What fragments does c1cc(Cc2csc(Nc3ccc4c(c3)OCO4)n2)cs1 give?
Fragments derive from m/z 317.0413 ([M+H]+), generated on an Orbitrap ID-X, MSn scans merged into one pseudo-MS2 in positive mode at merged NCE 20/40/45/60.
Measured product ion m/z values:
44.9793 87
53.0385 64
65.0385 33 C5H5+
70.9949 93
82.9949 47 C4H3S+
90.0337 28 C6H4N+
97.0105 257 C5H5S+
104.0493 27 C7H6N+
121.0283 23 C7H5O2+
131.0603 25
142.0524 41
148.0214 30
174.0246 32 C9H6N2S+
175.0324 527 C9H7N2S+
189.0658 28
203.0273 507 C10H7N2OS+
206.0270 23
233.0380 842 C11H9N2O2S+
259.0357 74 C13H11N2S2+
317.0411 999 C15H13N2O2S2+
